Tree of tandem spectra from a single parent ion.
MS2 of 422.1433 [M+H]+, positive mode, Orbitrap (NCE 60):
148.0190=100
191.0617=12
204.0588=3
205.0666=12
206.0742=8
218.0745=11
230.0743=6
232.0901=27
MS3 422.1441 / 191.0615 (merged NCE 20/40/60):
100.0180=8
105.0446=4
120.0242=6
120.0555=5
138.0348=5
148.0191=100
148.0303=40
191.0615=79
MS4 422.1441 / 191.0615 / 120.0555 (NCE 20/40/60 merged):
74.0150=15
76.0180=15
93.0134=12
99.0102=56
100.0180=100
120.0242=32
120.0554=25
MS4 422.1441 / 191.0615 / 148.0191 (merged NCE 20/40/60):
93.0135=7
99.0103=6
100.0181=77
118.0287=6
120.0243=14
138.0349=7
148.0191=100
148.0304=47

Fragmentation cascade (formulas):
C22H21FN5OS+, minus C12H13N3S gives C10H8FN2O+, minus C2H5N gives C8H3FNO+
FORMULA: C22H20FN5OS
SMILES: CCc1csc(-c2ccc(N3CCN(C(=O)c4ccc(C#N)cc4F)CC3)nc2)n1
NAME: 4-({4-[5-(4-ETHYL-1,3-THIAZOL-2-YL)-2-PYRIDYL]PIPERAZINO}CARBONYL)-3-FLUOROBENZONITRILE
